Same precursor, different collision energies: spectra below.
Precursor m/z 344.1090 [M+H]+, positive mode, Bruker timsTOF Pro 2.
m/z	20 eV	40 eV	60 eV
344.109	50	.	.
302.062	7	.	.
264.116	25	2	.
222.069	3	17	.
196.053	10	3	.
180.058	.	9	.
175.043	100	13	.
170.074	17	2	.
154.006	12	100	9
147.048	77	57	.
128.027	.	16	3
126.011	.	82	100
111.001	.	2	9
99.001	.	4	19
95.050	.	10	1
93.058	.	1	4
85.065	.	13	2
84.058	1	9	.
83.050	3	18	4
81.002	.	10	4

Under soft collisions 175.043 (C7H11O3S+) leads; under hard collisions 126.011 (C6H5ClN+) leads.
Which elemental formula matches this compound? C16H22ClNO3S. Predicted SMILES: CC(C)N(C(=O)CC1(CS(C)(=O)=O)CC1)c1ccc(Cl)cc1. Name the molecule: N-(4-chlorophenyl)-2-[1-(methanesulfonylmethyl)cyclopropyl]-N-(propan-2-yl)acetamide.
